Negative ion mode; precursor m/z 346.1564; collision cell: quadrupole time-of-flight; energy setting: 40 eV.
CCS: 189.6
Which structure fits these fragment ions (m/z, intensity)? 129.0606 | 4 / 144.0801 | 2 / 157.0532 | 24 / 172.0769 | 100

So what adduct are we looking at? [M-H]-. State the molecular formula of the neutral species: C21H21N3O2. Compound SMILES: Cc1c(C(=O)NCC2CC2c2cccnc2)c2ccccc2n(C)c1=O.
